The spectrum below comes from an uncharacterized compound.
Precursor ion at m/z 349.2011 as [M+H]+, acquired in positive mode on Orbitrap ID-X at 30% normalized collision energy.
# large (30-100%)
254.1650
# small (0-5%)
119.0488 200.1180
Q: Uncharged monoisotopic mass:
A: 348.1950
Q: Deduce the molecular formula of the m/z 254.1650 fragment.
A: C16H20N3+
Q: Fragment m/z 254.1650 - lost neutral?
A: C5H5NO
Q: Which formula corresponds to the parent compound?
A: C21H24N4O
Q: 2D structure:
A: Cc1cc(C)c2ccc(N3CCCC(COc4ccncc4)C3)nc2n1
